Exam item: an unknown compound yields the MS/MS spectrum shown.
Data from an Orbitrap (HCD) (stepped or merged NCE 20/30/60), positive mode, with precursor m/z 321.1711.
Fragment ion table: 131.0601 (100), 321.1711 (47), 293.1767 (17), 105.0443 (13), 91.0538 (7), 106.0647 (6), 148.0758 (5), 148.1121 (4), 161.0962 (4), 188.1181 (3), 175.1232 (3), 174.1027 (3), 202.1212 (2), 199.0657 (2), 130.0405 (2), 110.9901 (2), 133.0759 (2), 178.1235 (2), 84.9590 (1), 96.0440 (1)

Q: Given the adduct [M+H]+, what is the neutral mass? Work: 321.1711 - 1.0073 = 320.1638 Da.
The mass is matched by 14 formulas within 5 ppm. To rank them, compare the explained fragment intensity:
C19H20N4O +0.4 ppm, 97%
C16H21FN4O2 -3.2 ppm, 97%
C17H25N2O2P -4.8 ppm, 92%
C9H18F2N10O +1.6 ppm, 40%
Result: C19H20N4O (+0.4 ppm, RDBE 12). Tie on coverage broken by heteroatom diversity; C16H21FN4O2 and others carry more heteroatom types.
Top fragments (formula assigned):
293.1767 C18H21N4+, loss of carbon monoxide (CO)
161.0962 C11H13O+, loss of C8H8N4
148.1121 C10H14N+, loss of C9H7N3O
148.0758 C9H10NO+, loss of C10H11N3
131.0601 C8H7N2+, loss of C11H14N2O
106.0647 C7H8N+, loss of C12H13N3O
105.0443 C6H5N2+, loss of C13H16N2O
91.0538 C7H7+, loss of C12H14N4O; benzyl/tropylium
Spectrum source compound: O=C1CN(Cc2cn3ccccc3n2)CCN1Cc1ccccc1, C19H20N4O.
